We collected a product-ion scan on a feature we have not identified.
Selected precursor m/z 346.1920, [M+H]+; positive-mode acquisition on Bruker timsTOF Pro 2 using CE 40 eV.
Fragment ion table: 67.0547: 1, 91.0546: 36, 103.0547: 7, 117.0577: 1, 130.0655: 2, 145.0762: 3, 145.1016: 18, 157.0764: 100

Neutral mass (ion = [M+H]+): 346.1920 - 1.0073 = 345.1847 Da.
Elemental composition C22H23N3O (+1.8 ppm, RDBE 13), picked from 36 formulas within 10 ppm.
Diagnostic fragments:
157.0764 C10H9N2+, loss of C12H15NO
145.1016 C11H13+, loss of C11H11N3O
103.0547 C8H7+, loss of C14H17N3O
91.0546 C7H7+, loss of C15H17N3O; benzyl/tropylium
We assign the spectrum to 2-phenyl-N-[(5-phenyl-1H-imidazol-2-yl)methyl]cyclopentane-1-carboxamide, formula C22H23N3O, SMILES O=C(NCc1ncc(-c2ccccc2)[nH]1)C1CCCC1c1ccccc1.
